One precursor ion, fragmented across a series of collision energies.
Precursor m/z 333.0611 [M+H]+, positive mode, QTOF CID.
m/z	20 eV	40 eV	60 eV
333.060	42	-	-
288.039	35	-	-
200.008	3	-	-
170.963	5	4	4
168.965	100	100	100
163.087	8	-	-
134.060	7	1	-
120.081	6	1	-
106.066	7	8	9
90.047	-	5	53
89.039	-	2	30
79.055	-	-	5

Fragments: 288.039 C15H15BrN+; 168.965 C7H6Br+; 90.047 C7H6+; 89.039 C7H5+
Formula: C16H17BrN2O
Smiles: CN(Cc1ccc(Br)cc1)C(C(N)=O)c1ccccc1
Name: 2-{[(4-bromophenyl)methyl](methyl)amino}-2-phenylacetamide
